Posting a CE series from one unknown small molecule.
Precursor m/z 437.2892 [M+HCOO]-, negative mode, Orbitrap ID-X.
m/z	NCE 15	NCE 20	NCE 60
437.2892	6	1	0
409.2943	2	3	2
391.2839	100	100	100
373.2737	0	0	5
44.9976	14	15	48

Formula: C24H40O4
Class: Lipids and lipid-like molecules > Steroids and steroid derivatives > Bile acids, alcohols and derivatives
Np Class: Terpenoids / Steroids
Smiles: CC(CCC(=O)O)C1CCC2C3C(O)CC4CC(O)CCC4(C)C3CCC12C
